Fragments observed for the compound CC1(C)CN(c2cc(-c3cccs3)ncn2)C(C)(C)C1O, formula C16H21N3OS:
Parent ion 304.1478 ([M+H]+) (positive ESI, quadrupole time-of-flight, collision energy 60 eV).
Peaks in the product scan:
232.091 12 C12H14N3S+
216.060 11 C11H10N3S+
190.044 79 C9H8N3S+
189.049 14
178.044 33 C8H8N3S+
177.035 31
176.029 58 C8H6N3S+
163.033 23 C8H7N2S+
162.025 11 C8H6N2S+
150.025 91
144.057 31 C8H6N3+
136.022 15
134.006 100
123.014 21
110.006 45
109.011 14
CCS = 174.8
